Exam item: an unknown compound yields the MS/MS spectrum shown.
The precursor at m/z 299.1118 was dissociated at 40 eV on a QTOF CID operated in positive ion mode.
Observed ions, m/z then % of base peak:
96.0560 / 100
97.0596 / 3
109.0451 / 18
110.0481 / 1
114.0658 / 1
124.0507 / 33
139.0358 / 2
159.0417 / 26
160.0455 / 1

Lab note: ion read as [M+H]+, so M = 299.1118 - 1.0073 = 298.1045 Da.
Accurate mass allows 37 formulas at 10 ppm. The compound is C13H13F3N4O (+1.3 ppm, 8 rings plus double bonds).
MS2 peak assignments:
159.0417 C8H6F3+, loss of C5H8N4O
124.0507 C5H6N3O+, loss of C8H8F3N
96.0560 C4H6N3+, loss of C9H8F3NO
Putative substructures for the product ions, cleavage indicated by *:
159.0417 *C(c1ccccc1)C(F)(F)F
124.0507 *C(=O)Cc1nc(C)n[nH]1
96.0560 *Cc1nc(C)n[nH]1
Result: 2-(3-methyl-1H-1,2,4-triazol-5-yl)-N-(2,2,2-trifluoro-1-phenylethyl)acetamide | C13H13F3N4O | Cc1n[nH]c(CC(=O)NC(c2ccccc2)C(F)(F)F)n1
